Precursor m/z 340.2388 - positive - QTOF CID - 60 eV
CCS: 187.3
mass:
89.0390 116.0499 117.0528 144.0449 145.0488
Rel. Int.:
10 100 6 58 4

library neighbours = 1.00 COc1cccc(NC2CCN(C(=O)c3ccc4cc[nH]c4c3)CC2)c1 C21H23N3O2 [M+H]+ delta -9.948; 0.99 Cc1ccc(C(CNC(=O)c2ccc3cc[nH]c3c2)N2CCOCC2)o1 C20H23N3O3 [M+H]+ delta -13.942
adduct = [M+H]+
formula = C21H29N3O
smiles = O=C(c1ccc2cc[nH]c2c1)N1CCCN(CC2CCCCC2)CC1
